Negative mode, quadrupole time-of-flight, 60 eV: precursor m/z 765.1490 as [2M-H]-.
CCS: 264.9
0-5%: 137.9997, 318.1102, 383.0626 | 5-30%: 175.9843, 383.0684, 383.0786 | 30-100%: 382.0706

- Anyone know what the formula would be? C16H18FN3O3S2
- Which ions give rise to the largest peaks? 175.9843 C5H6NO2S2-
- Molecular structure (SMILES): Cc1cc(S(N)(=O)=O)sc1C(=O)N1CCN(c2ccccc2F)CC1
